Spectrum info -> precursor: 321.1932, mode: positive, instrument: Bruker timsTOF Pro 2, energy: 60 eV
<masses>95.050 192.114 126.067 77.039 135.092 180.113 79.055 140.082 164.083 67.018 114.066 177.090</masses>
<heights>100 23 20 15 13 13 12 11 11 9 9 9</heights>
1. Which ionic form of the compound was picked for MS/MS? [M+H]+
2. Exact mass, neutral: 320.1848
3. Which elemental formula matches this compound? C16H24N4O3
4. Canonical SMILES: Cn1nc(C2CC(O)C(CNC(=O)C=C3CCC3)C2)n(C)c1=O
